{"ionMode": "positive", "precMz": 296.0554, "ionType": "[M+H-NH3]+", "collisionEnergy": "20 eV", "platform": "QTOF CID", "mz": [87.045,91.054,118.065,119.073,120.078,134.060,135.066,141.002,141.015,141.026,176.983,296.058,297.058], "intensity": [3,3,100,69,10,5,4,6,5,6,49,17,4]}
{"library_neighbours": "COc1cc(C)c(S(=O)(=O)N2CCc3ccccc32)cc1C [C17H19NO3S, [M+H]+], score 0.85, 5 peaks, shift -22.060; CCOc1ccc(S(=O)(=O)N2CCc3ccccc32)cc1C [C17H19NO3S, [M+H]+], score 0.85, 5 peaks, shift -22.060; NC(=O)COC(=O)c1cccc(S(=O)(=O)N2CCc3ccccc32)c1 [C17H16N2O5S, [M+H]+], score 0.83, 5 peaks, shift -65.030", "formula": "C14H14F2N2O2S", "fragments": "176.983 C6H3F2O2S+; 141.002 C6H5O2S+; 119.073 C8H9N+; 118.065 C8H8N+", "smiles": "S(=O)(=O)(NCC(N)c1ccccc1)c1cc(F)ccc1F"}
